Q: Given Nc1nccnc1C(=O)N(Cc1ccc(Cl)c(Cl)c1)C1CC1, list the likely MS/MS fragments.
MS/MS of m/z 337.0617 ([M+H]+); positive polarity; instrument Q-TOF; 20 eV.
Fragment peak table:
337.062(100) [C15H15Cl2N4O+] 309.031(4) [C13H11Cl2N4O+] 280.004(10) [C12H8Cl2N3O+] 254.025(4) [C11H10Cl2N3+] 216.034(3) [C10H12Cl2N+] 191.093(5) [C9H11N4O+]
162.067(3) [C8H8N3O+] 160.075(4) 158.977(54) [C7H5Cl2+] 136.088(4) [C7H10N3+] 134.071(3) [C7H8N3+] 124.051(19) [C5H6N3O+]
122.035(9) [C5H4N3O+] 96.056(39) [C4H6N3+] 94.040(6) [C4H4N3+]
Collision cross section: 179.0
